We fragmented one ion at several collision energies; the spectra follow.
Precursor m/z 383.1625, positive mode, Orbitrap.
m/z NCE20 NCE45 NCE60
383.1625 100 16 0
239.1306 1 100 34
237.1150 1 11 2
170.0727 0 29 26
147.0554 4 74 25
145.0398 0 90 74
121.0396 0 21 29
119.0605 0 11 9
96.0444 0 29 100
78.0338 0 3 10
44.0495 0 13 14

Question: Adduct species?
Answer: [M+H]+
Question: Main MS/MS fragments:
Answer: 239.1306 C11H16FN4O+, 237.1150 C11H14FN4O+, 170.0727 C7H9FN3O+, 147.0554 C8H7N2O+, 145.0398 C8H5N2O+, 121.0396 C6H5N2O+, 119.0605 C7H7N2+, 44.0495 C2H6N+
Question: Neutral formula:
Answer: C19H19FN6O2
Question: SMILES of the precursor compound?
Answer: Cc1nc(N2CC3CN(c4cc(=O)n5ccccc5n4)CC3C2)[nH]c(=O)c1F
